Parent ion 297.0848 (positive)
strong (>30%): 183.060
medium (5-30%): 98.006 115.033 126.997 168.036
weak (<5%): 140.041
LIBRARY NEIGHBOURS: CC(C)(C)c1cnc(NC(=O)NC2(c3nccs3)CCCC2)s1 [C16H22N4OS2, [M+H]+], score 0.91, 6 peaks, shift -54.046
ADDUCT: [M+H]+
NEUTRAL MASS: 296.0766
FORMULA: C12H16N4OS2
SMILES: CC(C)(C)c1cnc(NC(=O)NCc2nccs2)s1
NAME: 3-(5-tert-butyl-1,3-thiazol-2-yl)-1-[(1,3-thiazol-2-yl)methyl]urea
INSTRUMENT: Bruker timsTOF Pro 2
COLLISION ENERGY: 40 eV
CCS: 168.0
